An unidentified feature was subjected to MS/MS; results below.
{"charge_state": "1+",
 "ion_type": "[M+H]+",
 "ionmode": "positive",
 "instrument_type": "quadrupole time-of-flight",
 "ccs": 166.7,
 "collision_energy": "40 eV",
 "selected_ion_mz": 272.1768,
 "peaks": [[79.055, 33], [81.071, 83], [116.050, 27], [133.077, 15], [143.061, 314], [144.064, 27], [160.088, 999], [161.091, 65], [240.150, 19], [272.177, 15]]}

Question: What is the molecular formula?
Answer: C16H21N3O
Question: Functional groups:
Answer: methoxy, benzene ring, pyrimidine
Question: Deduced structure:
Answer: c12cc(C)ccc1ncnc2NC1CCC(OC)CC1
